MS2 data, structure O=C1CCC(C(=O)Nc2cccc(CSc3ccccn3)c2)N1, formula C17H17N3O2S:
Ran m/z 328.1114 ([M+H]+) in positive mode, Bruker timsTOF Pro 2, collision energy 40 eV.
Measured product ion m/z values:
strong (>30%): 189.103 [C11H13N2O+] 161.108 [C10H13N2+] 144.082
medium (5-30%): 172.077 [C11H10NO+] 112.023 [C5H6NS+] 108.083 106.068
weak (<5%): 162.092 [C10H12NO+] 147.092 [C9H11N2+] 146.083 [C9H10N2+] 145.073 133.076 [C8H9N2+] 130.066 [C9H8N+] 120.083 91.056 84.044 [C4H6NO+]
